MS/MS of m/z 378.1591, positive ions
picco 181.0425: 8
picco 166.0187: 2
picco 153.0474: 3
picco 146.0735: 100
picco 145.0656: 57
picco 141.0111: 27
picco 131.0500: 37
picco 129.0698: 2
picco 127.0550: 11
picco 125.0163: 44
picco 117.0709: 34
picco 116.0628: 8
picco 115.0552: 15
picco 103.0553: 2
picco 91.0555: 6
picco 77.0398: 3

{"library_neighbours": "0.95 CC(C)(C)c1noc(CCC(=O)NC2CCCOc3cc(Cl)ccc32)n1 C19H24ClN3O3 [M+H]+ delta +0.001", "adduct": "[M+H]+", "candidate_formulas": "C16H25ClFN3O4 (+0.2 ppm), C11H22F3N5O6 (-1.0 ppm), C19H24ClN3O3 (+3.2 ppm), C15H22F3N5OS (+5.6 ppm); 94 CHNOPSFCl formulas within 10 ppm", "formula": "C19H24ClN3O3", "precursor_ion": "C19H25ClN3O3+", "fragments": "145.0656 C10H9O+; 141.0111 C7H6ClO+; 131.0500 C9H7O+; 125.0163 C7H6Cl+; 117.0709 C9H9+", "rdbe": "9", "smiles": "CC(C)(C)c1noc(CCC(=O)NC2CCCOc3c(Cl)cccc32)n1", "instrument": "Bruker timsTOF Pro 2", "collision_energy": "60 eV", "ccs": "196.7"}
